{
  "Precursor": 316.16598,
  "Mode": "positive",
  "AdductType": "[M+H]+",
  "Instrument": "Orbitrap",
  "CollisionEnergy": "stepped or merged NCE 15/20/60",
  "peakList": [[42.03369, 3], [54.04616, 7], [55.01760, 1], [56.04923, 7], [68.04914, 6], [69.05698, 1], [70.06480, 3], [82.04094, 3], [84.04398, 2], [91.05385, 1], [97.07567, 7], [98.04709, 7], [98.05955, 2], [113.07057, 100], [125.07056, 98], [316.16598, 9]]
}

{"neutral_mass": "315.1583", "precursor_ion": "C17H22N3O3+", "fragments": "125.07056 C6H9N2O+, 113.07057 C5H9N2O+, 98.04709 C4H6N2O+, 97.07567 C5H9N2+, 68.04914 C4H6N+, 54.04616 C4H6+", "formula": "C17H21N3O3", "rdbe": "9", "groups": "amide; alcohol; methoxy; benzene ring; pyrazole", "smiles": "COc1nn(C)cc1CNC(=O)C1(c2ccccc2)CC(O)C1"}
